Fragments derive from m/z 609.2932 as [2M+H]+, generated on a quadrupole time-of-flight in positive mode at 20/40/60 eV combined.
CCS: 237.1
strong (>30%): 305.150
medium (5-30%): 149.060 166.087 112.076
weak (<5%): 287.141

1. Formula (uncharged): C16H20N2O4
2. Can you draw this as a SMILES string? O=C1CCCCC(C(=O)NCCc2ccc3c(c2)OCO3)N1
